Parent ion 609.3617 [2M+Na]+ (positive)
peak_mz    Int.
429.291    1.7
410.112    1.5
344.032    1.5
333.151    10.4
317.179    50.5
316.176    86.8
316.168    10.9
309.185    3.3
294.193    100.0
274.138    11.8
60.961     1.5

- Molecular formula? C14H23N5O2
- MS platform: Bruker timsTOF Pro 2
- Collision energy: 20 eV
- Collision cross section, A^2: 237.2
